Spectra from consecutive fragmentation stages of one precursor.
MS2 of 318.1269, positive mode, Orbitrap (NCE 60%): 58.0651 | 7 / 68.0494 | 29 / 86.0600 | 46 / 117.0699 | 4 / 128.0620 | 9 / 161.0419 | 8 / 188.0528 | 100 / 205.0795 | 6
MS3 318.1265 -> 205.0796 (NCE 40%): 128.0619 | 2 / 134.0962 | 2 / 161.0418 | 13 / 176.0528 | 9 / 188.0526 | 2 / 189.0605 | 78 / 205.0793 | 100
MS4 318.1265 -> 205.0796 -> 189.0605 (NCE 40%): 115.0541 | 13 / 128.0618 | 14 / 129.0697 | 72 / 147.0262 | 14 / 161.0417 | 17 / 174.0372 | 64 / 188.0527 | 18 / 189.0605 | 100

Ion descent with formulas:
C16H20N3O2S+ -(C5H7NO2)-> C11H13N2S+ -(H2N)-> C11H11NS+
adduct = [M+H]+
formula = C16H19N3O2S
smiles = O=C(NCc1ccc(-c2scnc2C)cc1)C1CC(O)CN1
